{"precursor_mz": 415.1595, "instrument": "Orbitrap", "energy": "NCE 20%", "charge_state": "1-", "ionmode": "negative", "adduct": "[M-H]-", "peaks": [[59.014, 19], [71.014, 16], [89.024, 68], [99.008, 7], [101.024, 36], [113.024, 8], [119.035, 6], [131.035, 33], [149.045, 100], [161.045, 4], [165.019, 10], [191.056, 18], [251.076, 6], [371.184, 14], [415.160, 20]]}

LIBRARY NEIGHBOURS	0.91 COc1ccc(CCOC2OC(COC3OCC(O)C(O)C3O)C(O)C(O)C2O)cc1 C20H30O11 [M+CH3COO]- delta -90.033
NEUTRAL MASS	416.1682
FORMULA	C19H28O10
PRECURSOR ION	C19H27O10-
CLASS	Carbohydrates and carbohydrate conjugates
NP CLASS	Shikimates and Phenylpropanoids / Phenylethanoids (C6-C2) / Phenylethanoids
SMILES	OCC1(O)COC(OCC2OC(OCCc3ccccc3)C(O)C(O)C2O)C1O
NAME	Icariside D1
REPORTED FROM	Atractylodes lancea, Atractylodes japonica and 1 more
